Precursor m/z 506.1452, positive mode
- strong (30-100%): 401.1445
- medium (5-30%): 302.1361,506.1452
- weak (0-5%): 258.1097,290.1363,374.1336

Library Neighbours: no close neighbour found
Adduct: [M+H]+
Formula: C26H21F2N5O2S
Class: Organoheterocyclic compounds > Benzimidazoles > Phenylbenzimidazoles
Smiles: Cn1cc(-c2ccc3c(c2)ncn3-c2cc(NS(=O)(=O)C3CC3)cc(-c3ccc(F)cc3F)c2)cn1
Instrument: Orbitrap ID-X
Collision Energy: NCE 45%
